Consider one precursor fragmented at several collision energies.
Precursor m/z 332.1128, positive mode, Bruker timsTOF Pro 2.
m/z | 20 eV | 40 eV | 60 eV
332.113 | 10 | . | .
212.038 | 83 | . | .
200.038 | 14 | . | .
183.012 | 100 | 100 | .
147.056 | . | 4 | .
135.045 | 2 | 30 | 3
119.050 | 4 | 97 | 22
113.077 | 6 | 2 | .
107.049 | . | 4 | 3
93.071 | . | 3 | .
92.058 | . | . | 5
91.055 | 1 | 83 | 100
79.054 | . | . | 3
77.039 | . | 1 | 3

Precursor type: [M+H]+. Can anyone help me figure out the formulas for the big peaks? 212.038 C9H10NO3S+, 200.038 C8H10NO3S+, 183.012 C8H7O3S+. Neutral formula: C15H19F2NO3S. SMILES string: O=S(=O)(NCC1CCCCC1(F)F)c1cccc2c1OCC2. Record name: N-[(2,2-difluorocyclohexyl)methyl]-2,3-dihydro-1-benzofuran-7-sulfonamide.
